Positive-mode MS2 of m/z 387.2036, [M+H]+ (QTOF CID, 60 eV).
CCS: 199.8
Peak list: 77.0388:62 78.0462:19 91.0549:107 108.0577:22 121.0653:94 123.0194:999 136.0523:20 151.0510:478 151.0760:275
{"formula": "C20H26N4O4", "smiles": "COc1cc(CN2CCC(NC(=O)c3cnn4c3OCCC4)C2)cc(OC)c1", "name": "N-{1-[(3,5-dimethoxyphenyl)methyl]pyrrolidin-3-yl}-5H,6H,7H-pyrazolo[3,2-b][1,3]oxazine-3-carboxamide"}
